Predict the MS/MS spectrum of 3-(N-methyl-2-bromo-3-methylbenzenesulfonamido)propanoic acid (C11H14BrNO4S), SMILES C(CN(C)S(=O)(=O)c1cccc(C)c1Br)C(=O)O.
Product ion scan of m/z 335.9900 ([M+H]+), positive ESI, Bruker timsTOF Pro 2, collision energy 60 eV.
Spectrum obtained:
+++ (> 30 %): 90.0469,89.0391,168.9665. ++ (5–30 %): 168.9635.
Ion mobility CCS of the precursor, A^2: 154.4
